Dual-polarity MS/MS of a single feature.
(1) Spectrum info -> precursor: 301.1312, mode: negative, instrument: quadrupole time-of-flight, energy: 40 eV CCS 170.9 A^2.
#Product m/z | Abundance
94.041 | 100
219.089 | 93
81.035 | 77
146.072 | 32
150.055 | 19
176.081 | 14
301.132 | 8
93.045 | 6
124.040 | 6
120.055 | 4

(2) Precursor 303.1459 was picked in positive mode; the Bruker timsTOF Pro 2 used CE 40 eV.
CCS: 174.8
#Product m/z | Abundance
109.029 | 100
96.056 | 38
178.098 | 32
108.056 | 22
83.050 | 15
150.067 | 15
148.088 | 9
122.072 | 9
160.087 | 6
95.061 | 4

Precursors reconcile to 302.1385 from 301.1312 as [M-H]-, 302.1386 from 303.1459 as [M+H]+.
Question: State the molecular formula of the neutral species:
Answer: C15H18N4O3
Question: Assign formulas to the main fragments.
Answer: from the [M-H]- precursor, 219.089 C10H11N4O2-; 150.055 C8H8NO2-; 146.072 C8H8N3-; 94.041 C4H4N3-; 81.035 C5H5O-
Question: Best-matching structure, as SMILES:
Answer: Cc1cocc1C(=O)NC1CCOCC1Nc1ccncn1
Question: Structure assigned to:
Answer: 4-methyl-N-[(3S,4S)-3-[(pyrimidin-4-yl)amino]oxan-4-yl]furan-3-carboxamide
